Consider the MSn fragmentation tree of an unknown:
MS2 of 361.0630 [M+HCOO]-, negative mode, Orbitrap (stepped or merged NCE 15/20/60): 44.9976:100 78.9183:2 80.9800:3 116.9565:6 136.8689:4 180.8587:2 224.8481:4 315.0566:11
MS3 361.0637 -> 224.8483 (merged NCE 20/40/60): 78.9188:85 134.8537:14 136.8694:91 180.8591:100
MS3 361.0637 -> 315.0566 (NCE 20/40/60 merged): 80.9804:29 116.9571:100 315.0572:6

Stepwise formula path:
C14H18ClN2O5S- -(CH2O2)-> C13H16ClN2O3S-
Formula	C13H17ClN2O3S
Smiles	O=S(=O)(C1CC1)N1CCC(Oc2ccncc2Cl)CC1
